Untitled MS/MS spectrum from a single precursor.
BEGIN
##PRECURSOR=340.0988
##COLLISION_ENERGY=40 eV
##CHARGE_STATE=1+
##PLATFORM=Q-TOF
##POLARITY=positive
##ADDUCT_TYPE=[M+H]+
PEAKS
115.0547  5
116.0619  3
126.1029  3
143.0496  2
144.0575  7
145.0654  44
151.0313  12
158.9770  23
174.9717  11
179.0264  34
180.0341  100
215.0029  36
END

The [M+H]+ assignment implies a neutral mass of 340.0988 - 1.0073 = 339.0915 Da.
Within 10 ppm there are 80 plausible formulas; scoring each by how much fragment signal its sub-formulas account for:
C12H14FN7O2S +0.4 ppm, 100%
C13H18N5O2PS -1.1 ppm, 100%
C16H19Cl2N3O +3.0 ppm, 100%
Parsimony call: C16H19Cl2N3O (+3.0 ppm, RDBE 8) beats C12H14FN7O2S, which covers the fragments equally but needs more heteroatom kinds.
Sub-formulas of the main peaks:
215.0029 C10H9Cl2O+, loss of C6H11N3
179.0264 C10H8ClO+, loss of C6H12ClN3
174.9717 C7H5Cl2O+, loss of C9H15N3
158.9770 C7H5Cl2+, loss of C9H15N3O
151.0313 C9H8Cl+, loss of C7H12ClN3O
145.0654 C10H9O+, loss of C6H11Cl2N3
For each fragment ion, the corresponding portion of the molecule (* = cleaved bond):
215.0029 *C1CCCOc2c1ccc(Cl)c2Cl
174.9717 *COc1c(*)ccc(Cl)c1Cl
In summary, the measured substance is CC(Cn1cccn1)NC1CCCOc2c1ccc(Cl)c2Cl, of composition C16H19Cl2N3O.
